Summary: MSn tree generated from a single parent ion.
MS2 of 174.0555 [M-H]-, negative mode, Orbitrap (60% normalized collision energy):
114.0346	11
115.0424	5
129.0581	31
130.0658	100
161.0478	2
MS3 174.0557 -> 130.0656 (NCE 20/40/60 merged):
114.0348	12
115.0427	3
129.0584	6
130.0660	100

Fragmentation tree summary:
C10H8NO2- -(CO2)-> C9H8N-
1. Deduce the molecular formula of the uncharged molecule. C10H9NO2
2. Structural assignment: Cc1cccc2cc(C(=O)O)[nH]c12
